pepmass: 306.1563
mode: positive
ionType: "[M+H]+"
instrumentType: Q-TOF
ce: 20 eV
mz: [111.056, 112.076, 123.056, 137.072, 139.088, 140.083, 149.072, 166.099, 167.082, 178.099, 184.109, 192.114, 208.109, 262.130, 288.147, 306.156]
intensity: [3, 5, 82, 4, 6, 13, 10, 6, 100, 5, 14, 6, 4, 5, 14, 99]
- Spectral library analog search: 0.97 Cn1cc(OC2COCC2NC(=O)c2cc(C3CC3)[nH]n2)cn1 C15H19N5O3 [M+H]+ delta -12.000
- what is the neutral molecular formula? C14H19N5O3
- Top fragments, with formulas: 288.147 C14H18N5O2+, 192.114 C10H14N3O+, 184.109 C8H14N3O2+, 167.082 C8H11N2O2+, 149.072 C8H9N2O+, 140.083 C6H10N3O+, 139.088 C7H11N2O+, 123.056 C6H7N2O+
- Report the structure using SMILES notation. CCc1cc(C(=O)NC2COCC2Oc2cnn(C)c2)[nH]n1
